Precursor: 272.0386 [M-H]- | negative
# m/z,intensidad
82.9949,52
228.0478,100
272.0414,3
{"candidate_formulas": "C14H11NO3S (-0.3 ppm), C8H14Cl2FN3O2 (+4.3 ppm), C9H6F3N5O2 (-5.4 ppm); 36 CHNOPSFCl formulas within 10 ppm", "formula": "C14H11NO3S", "fragments": "228.0478 C13H10NOS-; 82.9949 C4H3S-", "rdbe": "10", "groups": "carboxylic acid, amide, benzene ring, thiophene", "smiles": "O=C(O)C1CN(C(=O)c2ccsc2)c2ccccc21", "instrument": "Bruker timsTOF Pro 2", "collision_energy": "stepped 20/40/60 eV", "ccs": "244.7"}
